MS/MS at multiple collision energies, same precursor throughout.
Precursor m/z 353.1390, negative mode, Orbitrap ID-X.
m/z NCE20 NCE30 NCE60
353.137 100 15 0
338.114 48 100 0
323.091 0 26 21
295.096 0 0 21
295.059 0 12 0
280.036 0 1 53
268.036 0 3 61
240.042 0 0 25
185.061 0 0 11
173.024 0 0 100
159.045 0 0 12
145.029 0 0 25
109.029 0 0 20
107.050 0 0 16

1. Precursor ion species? [M-H]-
2. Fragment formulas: 338.114 C20H18O5-, 323.091 C19H15O5-, 295.096 C18H15O4-, 268.036 C15H8O5-, 240.042 C14H8O4-, 173.024 C10H5O3-, 159.045 C10H7O2-, 145.029 C9H5O2-
3. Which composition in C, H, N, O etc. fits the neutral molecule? C21H22O5
4. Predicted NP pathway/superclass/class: Shikimates and Phenylpropanoids / Isoflavonoids / 2-arylbenzofurans
5. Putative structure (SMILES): Oc1cc(O)ccc1-c1cc2c(OC)c(CC=C(C)C)c(OC)cc2o1
6. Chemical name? Gancaonin I
